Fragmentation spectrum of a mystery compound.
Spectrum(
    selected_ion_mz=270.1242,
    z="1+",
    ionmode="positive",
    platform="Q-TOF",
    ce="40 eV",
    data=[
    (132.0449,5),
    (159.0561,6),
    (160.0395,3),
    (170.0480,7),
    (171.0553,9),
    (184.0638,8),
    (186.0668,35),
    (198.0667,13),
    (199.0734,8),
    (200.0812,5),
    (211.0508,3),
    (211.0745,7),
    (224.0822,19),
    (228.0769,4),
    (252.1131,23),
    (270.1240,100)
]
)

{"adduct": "[M+H]+", "formula": "C15H15N3O2", "smiles": "OC1CCCN(c2ncnc3c2oc2ccccc23)C1"}
